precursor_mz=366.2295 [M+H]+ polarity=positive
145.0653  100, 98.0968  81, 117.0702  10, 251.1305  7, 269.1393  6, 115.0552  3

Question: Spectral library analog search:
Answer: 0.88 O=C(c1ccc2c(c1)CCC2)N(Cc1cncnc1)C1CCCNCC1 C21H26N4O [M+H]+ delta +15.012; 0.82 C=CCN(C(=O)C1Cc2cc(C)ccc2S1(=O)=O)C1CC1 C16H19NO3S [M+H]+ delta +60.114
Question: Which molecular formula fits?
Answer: C21H27N5O
Question: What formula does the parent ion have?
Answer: C21H28N5O+
Question: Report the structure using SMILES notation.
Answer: Nc1ccnc(CN(C(=O)c2ccc3c(c2)CCC3)C2CCCNCC2)n1
Question: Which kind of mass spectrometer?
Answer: Bruker timsTOF Pro 2
Question: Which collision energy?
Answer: 40 eV
Question: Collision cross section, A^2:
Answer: 193.5
